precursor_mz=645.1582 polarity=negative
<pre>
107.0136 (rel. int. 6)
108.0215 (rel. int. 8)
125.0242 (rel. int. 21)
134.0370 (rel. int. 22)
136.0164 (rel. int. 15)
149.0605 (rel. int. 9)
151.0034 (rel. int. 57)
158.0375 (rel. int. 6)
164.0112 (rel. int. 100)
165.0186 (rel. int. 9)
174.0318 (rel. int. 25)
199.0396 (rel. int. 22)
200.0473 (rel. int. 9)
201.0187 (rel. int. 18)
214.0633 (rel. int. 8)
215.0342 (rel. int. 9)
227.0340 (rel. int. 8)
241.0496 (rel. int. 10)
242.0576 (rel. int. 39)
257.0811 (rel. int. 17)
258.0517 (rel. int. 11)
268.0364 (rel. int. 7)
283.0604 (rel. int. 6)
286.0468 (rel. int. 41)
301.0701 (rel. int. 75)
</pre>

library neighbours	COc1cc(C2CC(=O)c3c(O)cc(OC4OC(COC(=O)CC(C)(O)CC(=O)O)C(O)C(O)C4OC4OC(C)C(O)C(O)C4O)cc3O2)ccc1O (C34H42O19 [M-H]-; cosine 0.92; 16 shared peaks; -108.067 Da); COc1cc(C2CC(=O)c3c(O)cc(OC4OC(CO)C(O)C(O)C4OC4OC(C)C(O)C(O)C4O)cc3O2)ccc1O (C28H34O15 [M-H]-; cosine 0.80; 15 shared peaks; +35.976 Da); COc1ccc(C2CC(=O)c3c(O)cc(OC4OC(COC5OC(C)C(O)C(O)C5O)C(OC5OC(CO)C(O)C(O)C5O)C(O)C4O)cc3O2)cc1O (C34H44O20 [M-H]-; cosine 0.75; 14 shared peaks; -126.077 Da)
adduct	[M+Cl]-
formula	C28H34O15
precursor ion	C28H34ClO15-
np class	Shikimates and Phenylpropanoids > Flavonoids
smiles	COc1ccc(C2CC(=O)c3c(O)cc(OC4OC(COC5OC(C)C(O)C(O)C5O)C(O)C(O)C4O)cc3O2)cc1O
name	hesperidin
main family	Rutaceae
instrument	Orbitrap ID-X
collision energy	NCE 60
